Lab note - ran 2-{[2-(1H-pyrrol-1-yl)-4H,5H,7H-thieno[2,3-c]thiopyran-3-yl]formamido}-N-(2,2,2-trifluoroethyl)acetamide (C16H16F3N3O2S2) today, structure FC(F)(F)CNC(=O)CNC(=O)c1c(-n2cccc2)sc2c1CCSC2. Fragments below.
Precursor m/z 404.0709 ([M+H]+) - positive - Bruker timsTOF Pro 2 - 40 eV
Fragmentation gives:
  152.9832/5 C7H5S2+
  174.0379/3
  180.9781/23 C8H5OS2+
  186.0378/3 C11H8NS+
  187.0453/6
  188.0294/2
  202.0327/25
  214.0321/3 C12H8NOS+
  215.0401/4
  220.0252/5 C11H10NS2+
  248.0203/100 C12H10NOS2+
